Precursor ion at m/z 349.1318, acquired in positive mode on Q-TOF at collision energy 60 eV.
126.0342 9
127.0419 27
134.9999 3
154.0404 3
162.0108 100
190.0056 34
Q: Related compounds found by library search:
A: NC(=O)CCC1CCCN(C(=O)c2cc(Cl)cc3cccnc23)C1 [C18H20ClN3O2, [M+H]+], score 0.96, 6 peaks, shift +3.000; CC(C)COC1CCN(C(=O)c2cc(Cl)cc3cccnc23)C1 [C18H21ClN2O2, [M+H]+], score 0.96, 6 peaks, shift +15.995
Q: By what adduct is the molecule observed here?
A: [M+H]+
Q: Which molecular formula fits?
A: C18H21ClN2O3
Q: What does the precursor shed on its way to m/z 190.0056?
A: C8H17NO2
Q: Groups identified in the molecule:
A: amide, methoxy, benzene ring, pyridine, morpholine, aryl chloride
Q: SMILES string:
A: c1c(Cl)cc2cccnc2c1C(=O)N1CC(COC)OC(C)(C)C1
